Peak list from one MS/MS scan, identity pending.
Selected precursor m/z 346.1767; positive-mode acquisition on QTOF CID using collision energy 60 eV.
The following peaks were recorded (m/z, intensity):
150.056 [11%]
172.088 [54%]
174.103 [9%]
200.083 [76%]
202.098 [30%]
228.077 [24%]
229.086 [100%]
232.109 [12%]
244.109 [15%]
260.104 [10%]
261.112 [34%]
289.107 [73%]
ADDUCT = [M+H]+
FORMULA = C18H23N3O4
SMILES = COC(=O)C1CCn2c(nnc2-c2ccc(OC(C)C)c(OC)c2)C1
NAME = methyl 3-[3-methoxy-4-(propan-2-yloxy)phenyl]-5H,6H,7H,8H-[1,2,4]triazolo[4,3-a]pyridine-7-carboxylate
